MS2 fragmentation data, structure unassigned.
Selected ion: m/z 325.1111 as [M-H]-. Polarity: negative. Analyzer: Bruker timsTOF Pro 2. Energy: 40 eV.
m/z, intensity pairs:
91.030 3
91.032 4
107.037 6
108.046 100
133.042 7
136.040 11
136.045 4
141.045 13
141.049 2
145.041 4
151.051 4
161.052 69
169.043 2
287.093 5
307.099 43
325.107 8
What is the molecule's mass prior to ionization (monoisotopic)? 326.1179. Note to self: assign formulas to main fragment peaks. 307.099 C17H12FN4O-, 161.052 C9H6FN2-, 141.045 C9H5N2-, 136.040 C7H6NO2-, 108.046 C6H6NO-. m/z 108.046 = C6H6NO-. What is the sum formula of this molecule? C17H15FN4O2. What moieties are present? amide, benzene ring, pyridine, imidazole, aryl fluoride. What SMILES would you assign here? c1(C)ccc(C(=O)NCc2ccc(-n3ccnc3)c(F)c2)c(=O)[nH]1. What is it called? N-{[3-fluoro-4-(1H-imidazol-1-yl)phenyl]methyl}-6-methyl-2-oxo-1,2-dihydropyridine-3-carboxamide.
